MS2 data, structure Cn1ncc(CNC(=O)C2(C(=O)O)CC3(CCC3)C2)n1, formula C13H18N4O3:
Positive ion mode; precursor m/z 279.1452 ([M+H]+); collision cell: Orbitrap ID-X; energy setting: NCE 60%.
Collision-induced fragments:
> 67.0539 5.7 C5H7+,
> 69.0444 20.0,
> 77.0383 12.6 C6H5+,
> 91.0539 54.4 C7H7+,
> 93.0696 40.1 C7H9+,
> 95.0488 72.2 C6H7O+,
> 96.0553 100.0 C4H6N3+,
> 105.0444 13.3
